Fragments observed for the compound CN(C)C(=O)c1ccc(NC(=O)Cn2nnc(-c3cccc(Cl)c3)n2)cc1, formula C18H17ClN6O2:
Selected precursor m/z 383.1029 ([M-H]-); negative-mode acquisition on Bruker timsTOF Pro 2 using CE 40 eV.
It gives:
x=135.997 y=23, x=138.010 y=4, x=148.077 y=3, x=151.007 y=100, x=163.088 y=12, x=179.013 y=45
CCS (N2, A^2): 204.1
